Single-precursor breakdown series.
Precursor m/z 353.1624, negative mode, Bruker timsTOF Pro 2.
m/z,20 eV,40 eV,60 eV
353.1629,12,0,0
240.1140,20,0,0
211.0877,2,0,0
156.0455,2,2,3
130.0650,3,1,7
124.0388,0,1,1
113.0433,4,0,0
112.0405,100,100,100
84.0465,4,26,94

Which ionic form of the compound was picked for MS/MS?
[M-H]-
Empirical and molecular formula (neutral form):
C19H22N4O3
Identify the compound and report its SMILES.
CNC(=O)C1CC(=O)N(C2CN(C(=O)Cc3ccccc3CC#N)C2)C1
